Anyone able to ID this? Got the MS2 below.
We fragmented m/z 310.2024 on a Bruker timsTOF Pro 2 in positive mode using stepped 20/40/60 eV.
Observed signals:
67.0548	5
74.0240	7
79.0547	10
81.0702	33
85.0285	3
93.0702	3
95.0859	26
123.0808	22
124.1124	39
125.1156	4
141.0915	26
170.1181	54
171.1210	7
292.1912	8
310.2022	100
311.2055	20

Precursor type [M+H]+; M(neutral) = 310.2024 - 1.0073 = 309.1951 Da.
Formula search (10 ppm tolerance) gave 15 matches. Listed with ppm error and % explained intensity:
C10H27N7O2S +1.4 ppm, 75%
C17H27NO4 +3.6 ppm, 88%
C11H28N5O3P +6.9 ppm, 75%
Note: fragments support C17H27NO4 best. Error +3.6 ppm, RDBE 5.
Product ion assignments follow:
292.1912 C17H26NO3+, loss of water (H2O)
170.1181 C9H16NO2+, loss of C8H12O2
141.0915 C8H13O2+, loss of C9H15NO2
124.1124 C8H14N+, loss of C9H14O4
123.0808 C8H11O+, loss of C9H17NO3
95.0859 C7H11+, loss of C10H17NO4
81.0702 C6H9+, loss of C11H19NO4
79.0547 C6H7+, loss of C11H21NO4
74.0240 C2H4NO2+, loss of C15H24O2
Rough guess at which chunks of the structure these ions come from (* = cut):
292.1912 *C(=O)C1CC2CCCCC2N1C(=O)CCC1CCC(C)O1
170.1181 *N1C(C(=O)O)CC2CCCCC21
141.0915 *C(=O)CCC1CCC(C)O1
124.1124 *C1CC2CCCCC2N1*
The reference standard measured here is 1-[3-(5-methyloxolan-2-yl)propanoyl]-octahydro-1H-indole-2-carboxylic acid, C17H27NO4, CC1CCC(CCC(=O)N2C(C(=O)O)CC3CCCCC32)O1.
